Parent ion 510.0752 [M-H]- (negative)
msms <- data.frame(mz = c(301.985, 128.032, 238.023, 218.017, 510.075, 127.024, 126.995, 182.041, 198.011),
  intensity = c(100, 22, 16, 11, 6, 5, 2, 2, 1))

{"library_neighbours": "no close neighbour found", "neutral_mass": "511.0832", "candidate_formulas": "C17H23FN3O10PS (-0.2 ppm), C24H21ClF3NO4S (-1.4 ppm), C31H17N3OS2 (+2.3 ppm), C13H26ClF4N3O7S2 (-2.4 ppm); 260 CHNOPSFCl formulas within 5 ppm", "formula": "C24H21ClF3NO4S", "fragments": "128.032 C6H4F2N-", "class": "Sulfanilides", "smiles": "C(CCC(=O)O)c1cc(F)ccc1C(C)N(c1cc(F)ccc1F)S(=O)(=O)c1ccc(Cl)cc1", "instrument": "Orbitrap ID-X", "collision_energy": "stepped or merged NCE 15/20/60"}
